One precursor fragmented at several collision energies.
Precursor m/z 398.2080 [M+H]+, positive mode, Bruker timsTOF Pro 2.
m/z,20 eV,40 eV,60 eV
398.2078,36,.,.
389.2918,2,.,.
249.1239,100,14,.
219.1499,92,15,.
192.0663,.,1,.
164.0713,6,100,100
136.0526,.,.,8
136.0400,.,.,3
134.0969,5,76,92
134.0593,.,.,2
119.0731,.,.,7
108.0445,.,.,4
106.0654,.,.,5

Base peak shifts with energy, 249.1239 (C13H17N2O3+) first, then 164.0713 (C9H10NO2+) at the top of the ramp.
Give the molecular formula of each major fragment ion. 249.1239 C13H17N2O3+, 219.1499 C13H19N2O+, 164.0713 C9H10NO2+, 134.0969 C9H12N+
From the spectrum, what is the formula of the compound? C22H27N3O4
Inferred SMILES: CCc1ccc(NC(=O)CN(CC)CC(=O)Nc2ccc3c(c2)OCCO3)cc1
